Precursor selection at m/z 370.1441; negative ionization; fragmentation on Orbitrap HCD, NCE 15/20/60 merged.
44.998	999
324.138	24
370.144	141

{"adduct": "[M+HCOO]-", "candidate_formulas": "C15H23N3O3S (-0.4 ppm), C16H16FN7 (+2.4 ppm), C9H24N7O2PS (+2.8 ppm), C12H24FN3O4S (-3.9 ppm); 17 CHNOPSFCl formulas within 5 ppm", "formula": "C15H23N3O3S", "groups": "sulfonamide, urea, benzene ring, piperidine", "smiles": "C(=O)(NCc1ccccc1)NCC1CCN(S(C)(=O)=O)CC1"}
